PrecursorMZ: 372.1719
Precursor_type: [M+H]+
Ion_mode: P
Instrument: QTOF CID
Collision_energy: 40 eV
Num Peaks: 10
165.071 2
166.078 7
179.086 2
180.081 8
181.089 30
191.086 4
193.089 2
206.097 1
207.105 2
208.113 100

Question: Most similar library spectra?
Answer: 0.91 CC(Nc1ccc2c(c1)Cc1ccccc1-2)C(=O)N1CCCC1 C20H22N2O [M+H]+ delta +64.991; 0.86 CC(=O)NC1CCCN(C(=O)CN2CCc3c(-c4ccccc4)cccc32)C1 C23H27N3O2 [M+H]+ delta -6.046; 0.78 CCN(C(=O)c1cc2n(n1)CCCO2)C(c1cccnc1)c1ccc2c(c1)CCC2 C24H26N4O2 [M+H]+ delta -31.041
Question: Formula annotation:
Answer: C23H21N3O2
Question: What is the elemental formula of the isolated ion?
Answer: C23H22N3O2+
Question: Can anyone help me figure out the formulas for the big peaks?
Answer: 208.113 C15H14N+; 181.089 C13H11N+; 180.081 C13H10N+
Question: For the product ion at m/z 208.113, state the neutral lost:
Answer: C8H8N2O2
Question: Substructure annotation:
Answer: amide, aniline nitrogen, benzene ring
Question: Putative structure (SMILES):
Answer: C(=O)(Nc1ccc(C(N)=O)cc1)C(C)Nc1ccc2c(c1)Cc1ccccc1-2
